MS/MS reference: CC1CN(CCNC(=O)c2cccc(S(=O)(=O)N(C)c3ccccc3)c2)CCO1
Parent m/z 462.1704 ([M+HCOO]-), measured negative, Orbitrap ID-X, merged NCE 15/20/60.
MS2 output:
106.0657 [100] [C7H8N-] 416.1650 [97] [C21H26N3O4S-] 44.9977 [71] 170.0275 [9] [C7H8NO2S-] 246.1367 [8] 63.9619 [7] [O2S-] 139.9931 [7] 146.0604 [4] [C9H8NO-] 278.1261 [4] 64.9697 [3] [HO2S-] 120.0449 [2] [C7H6NO-] 196.0070 [2] [C8H6NO3S-]
